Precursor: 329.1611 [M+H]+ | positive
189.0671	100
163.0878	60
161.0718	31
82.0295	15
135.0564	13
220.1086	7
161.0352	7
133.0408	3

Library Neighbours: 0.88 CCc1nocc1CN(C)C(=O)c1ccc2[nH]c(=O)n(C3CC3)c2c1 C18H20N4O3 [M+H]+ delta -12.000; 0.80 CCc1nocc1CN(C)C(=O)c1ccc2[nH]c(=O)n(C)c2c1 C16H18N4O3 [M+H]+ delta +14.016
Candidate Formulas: C9H22ClFN8O2 (0.0 ppm), C17H20N4O3 (+0.9 ppm), C15H22F2N4S (+1.5 ppm), C17H23ClF2N2 (+6.2 ppm); 45 CHNOPSFCl formulas within 10 ppm
Formula: C17H20N4O3
Precursor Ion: C17H21N4O3+
Fragments: 220.1086 C11H14N3O2+, 189.0671 C10H9N2O2+, 163.0878 C9H11N2O+, 161.0718 C9H9N2O+, 161.0352 C8H5N2O2+, 135.0564 C7H7N2O+, 133.0408 C7H5N2O+, 82.0295 C4H4NO+
Name: 3-ethyl-N-[(3-ethyl-1,2-oxazol-4-yl)methyl]-N-methyl-2-oxo-2,3-dihydro-1H-1,3-benzodiazole-5-carboxamide
Smiles: CCc1nocc1CN(C)C(=O)c1ccc2[nH]c(=O)n(CC)c2c1
Instrument: Bruker timsTOF Pro 2
Collision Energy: 40 eV
Ccs: 182.8
